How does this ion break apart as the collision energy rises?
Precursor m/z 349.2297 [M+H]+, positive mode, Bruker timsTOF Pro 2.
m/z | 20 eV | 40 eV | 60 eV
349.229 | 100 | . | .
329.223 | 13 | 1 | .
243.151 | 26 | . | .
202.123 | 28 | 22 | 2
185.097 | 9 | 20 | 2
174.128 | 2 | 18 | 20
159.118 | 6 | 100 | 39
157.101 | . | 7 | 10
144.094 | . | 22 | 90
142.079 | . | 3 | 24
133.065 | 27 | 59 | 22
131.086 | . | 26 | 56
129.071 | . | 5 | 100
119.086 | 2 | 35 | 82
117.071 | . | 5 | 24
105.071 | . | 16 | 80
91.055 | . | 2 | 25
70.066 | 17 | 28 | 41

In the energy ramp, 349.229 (C20H30FN2O2+) starts as the base peak and 129.071 (C7H10FO+) ends as it.
Annotate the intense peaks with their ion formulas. 329.223 C20H29N2O2+, 243.151 C12H20FN2O2+, 202.123 C10H17FNO2+, 157.101 C12H13+, 144.094 C8H13FO+, 142.079 C8H11FO+, 131.086 C7H12FO+, 129.071 C7H10FO+. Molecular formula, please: C20H29FN2O2. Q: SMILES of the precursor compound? Cc1cccc(C)c1C1CCCN1C(=O)NCC1(CF)CCOCC1. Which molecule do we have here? 2-(2,6-dimethylphenyl)-N-{[4-(fluoromethyl)oxan-4-yl]methyl}pyrrolidine-1-carboxamide.
